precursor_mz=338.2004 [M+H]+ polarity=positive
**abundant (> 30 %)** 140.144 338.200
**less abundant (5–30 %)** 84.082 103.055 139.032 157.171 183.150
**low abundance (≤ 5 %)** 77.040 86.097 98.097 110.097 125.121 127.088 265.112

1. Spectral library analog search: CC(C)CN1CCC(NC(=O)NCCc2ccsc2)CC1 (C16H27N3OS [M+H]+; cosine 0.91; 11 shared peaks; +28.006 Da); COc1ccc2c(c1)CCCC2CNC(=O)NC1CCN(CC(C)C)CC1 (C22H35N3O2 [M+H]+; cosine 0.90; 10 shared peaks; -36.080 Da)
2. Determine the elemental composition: C18H28ClN3O
3. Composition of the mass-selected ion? C18H29ClN3O+
4. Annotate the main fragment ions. 183.150 C10H19N2O+, 157.171 C9H21N2+, 140.144 C9H18N+
5. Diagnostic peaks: 84.082 = tetrahydropyridinium (piperidine type)
6. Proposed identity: 1-[1-(2-chlorophenyl)ethyl]-3-[1-(2-methylpropyl)piperidin-4-yl]urea
7. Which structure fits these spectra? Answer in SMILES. CC(C)CN1CCC(NC(=O)NC(C)c2ccccc2Cl)CC1
8. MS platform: Bruker timsTOF Pro 2
9. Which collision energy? stepped 20/40/60 eV
10. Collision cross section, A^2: 181.3
